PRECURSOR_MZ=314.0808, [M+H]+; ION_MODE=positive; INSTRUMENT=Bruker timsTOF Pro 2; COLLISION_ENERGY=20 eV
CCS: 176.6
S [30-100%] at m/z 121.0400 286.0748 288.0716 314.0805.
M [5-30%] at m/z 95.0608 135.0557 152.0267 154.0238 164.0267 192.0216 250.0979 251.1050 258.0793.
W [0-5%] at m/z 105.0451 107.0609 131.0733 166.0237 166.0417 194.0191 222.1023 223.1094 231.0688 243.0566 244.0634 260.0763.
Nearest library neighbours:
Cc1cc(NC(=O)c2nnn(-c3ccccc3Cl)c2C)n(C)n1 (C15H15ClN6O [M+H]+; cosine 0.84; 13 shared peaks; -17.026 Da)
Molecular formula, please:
C15H12ClN5O
Which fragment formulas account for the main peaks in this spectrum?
121.0400 C6H5N2O+, 95.0608 C5H7N2+
Canonical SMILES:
c1ccc(Cl)c(-n2nnc(C(=O)Nc3ccncc3)c2C)c1
